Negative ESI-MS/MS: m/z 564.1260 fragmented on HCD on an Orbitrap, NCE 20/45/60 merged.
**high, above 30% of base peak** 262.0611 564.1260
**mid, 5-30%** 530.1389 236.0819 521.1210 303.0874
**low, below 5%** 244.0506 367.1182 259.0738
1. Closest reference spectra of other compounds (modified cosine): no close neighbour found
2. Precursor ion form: [M-H]-
3. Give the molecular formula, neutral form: C29H23N7O2S2
4. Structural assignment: O=C(c1ccccc1)c1ccc2nc(NC(=O)c3csc(C4CCN(c5ncnc6ccsc56)CC4)n3)[nH]c2c1
